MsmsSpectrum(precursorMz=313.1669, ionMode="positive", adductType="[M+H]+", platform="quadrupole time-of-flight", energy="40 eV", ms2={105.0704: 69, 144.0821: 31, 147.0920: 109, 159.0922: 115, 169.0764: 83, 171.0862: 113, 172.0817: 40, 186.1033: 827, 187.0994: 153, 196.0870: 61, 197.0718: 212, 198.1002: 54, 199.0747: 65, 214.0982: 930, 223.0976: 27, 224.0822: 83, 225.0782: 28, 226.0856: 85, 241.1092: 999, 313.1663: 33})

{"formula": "C17H20N4O2", "smiles": "CCC(O)Cn1cnc2c(cnn2-c2cc(C)cc(C)c2)c1=O"}
